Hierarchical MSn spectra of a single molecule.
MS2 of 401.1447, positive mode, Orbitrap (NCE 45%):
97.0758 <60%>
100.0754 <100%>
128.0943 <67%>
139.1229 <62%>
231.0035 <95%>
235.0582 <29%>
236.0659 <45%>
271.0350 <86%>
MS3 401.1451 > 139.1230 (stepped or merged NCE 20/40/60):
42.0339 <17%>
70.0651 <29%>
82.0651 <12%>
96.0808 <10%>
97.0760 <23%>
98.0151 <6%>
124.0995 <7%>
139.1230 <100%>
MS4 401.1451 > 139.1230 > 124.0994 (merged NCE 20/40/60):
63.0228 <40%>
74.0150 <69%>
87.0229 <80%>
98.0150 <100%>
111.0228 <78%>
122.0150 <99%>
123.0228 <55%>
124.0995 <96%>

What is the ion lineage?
C22H26ClN2OS+ -(C14H11ClOS)-> C8H15N2+ -(CH3)-> C7H12N2+
Which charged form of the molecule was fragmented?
[M+H]+
State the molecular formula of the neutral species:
C22H25ClN2OS
What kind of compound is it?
1-benzothiopyrans
Suggested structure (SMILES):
OCCN1CCN(CCC=C2c3ccccc3Sc3ccc(Cl)cc32)CC1
Identify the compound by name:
Zuclopenthixol
